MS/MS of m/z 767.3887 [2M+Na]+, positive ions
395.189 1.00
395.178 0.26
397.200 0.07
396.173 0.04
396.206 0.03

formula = C20H28N4OS
fragments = 395.189 C20H28N4NaOS+
instrument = Bruker timsTOF Pro 2
collision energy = 40 eV
ccs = 280.9
